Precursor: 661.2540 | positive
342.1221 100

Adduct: [2M+Na]+
Formula: C19H17N3O2
Precursor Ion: C38H34N6NaO4+
Fragments: 342.1221 C19H17N3NaO2+
Instrument: Bruker timsTOF Pro 2
Collision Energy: 60 eV
Ccs: 254.3
